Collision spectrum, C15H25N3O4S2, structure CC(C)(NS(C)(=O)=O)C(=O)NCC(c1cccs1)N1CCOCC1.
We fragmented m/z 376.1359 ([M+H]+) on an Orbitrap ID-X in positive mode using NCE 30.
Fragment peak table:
<pre>
58.0647,15 "C3H8N+"
88.0752,5 "C4H10NO+"
126.0366,100 "C6H8NS+"
135.0433,2
136.0421,55 "C4H10NO2S+"
151.0571,14 "C9H11S+"
191.0479,4 "C6H11N2O3S+"
194.0624,4 "C10H12NOS+"
289.0675,29 "C11H17N2O3S2+"
</pre>
